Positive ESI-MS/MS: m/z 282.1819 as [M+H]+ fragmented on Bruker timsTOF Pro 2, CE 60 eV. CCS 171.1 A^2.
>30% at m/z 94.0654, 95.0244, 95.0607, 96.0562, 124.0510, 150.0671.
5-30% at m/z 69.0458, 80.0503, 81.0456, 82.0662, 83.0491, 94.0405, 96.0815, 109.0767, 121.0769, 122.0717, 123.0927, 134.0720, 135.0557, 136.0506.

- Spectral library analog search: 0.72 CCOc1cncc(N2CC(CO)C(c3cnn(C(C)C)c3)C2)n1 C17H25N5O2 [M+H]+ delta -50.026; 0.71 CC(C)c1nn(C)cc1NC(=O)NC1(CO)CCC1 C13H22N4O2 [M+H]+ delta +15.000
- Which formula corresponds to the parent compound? C14H23N3O3
- SMILES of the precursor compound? CCOc1cncc(N2CC(COC)OC(C)(C)C2)n1
- What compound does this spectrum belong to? 4-(6-ethoxypyrazin-2-yl)-6-(methoxymethyl)-2,2-dimethylmorpholine
